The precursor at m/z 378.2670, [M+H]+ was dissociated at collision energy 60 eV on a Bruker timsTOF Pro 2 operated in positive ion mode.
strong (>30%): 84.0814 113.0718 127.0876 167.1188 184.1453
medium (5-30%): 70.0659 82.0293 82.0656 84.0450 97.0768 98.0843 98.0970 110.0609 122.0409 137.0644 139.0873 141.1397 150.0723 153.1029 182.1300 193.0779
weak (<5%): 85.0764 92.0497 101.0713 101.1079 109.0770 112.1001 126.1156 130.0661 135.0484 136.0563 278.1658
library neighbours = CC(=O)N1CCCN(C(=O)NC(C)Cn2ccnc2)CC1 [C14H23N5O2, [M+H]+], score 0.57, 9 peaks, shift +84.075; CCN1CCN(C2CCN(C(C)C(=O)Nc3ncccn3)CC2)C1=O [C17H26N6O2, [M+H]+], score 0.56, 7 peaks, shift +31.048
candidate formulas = C19H39NO4S (-0.7 ppm), C20H32FN5O (+1.7 ppm), C19H36FNO5 (+5.2 ppm); 17 CHNOPSFCl formulas within 10 ppm
formula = C20H32FN5O
smiles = N1(C(=O)NC(C)CN2CCN(C)CC2)CCC(Nc2ccccc2F)CC1
name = 4-[(2-fluorophenyl)amino]-N-[1-(4-methylpiperazin-1-yl)propan-2-yl]piperidine-1-carboxamide
